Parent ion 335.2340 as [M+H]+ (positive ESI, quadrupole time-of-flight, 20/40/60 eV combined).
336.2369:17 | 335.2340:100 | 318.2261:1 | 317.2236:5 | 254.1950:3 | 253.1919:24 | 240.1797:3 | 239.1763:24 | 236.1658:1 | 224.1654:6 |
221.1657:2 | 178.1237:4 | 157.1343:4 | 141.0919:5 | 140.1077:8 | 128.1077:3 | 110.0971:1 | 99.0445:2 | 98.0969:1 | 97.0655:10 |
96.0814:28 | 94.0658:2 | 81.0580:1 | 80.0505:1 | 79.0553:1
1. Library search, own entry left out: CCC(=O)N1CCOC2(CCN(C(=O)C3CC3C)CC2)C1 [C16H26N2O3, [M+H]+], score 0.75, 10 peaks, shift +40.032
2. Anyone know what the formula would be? C19H30N2O3
3. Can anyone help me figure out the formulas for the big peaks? 317.2236 C19H29N2O2+; 253.1919 C14H25N2O2+; 239.1763 C13H23N2O2+; 224.1654 C13H22NO2+; 141.0919 C8H13O2+; 140.1077 C8H14NO+; 97.0655 C6H9O+; 96.0814 C6H10N+
4. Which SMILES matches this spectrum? C(CC=C)C(=O)N1CCC2(CC1)CN(C(=O)C1CC1CC)CCO2
